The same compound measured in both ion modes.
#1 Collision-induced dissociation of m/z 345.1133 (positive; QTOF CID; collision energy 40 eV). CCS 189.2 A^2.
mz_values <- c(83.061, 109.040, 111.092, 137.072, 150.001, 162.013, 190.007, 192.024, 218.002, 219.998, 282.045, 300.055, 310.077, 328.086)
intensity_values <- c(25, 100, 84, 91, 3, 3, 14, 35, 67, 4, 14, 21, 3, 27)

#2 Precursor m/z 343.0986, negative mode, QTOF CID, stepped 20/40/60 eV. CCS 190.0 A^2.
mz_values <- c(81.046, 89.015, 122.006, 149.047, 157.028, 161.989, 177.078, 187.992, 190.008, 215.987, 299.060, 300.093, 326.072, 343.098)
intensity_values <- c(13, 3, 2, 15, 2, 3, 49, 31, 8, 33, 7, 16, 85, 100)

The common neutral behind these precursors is 344.1060 from 345.1133 as [M+H]+; 344.1059 from 343.0986 as [M-H]-.
Which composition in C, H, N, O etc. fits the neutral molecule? C15H16N6O2S. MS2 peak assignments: from the [M-H]- precursor, 326.072 C15H12N5O2S-; 300.093 C14H14N5OS-; 215.987 C9H2N3O2S-; 187.992 C8H2N3OS-; 81.046 C4H5N2-. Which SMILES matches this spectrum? CCn1nc(C)cc1C(=O)Nc1nc(-c2c[nH]c(C(N)=O)c2)cs1.
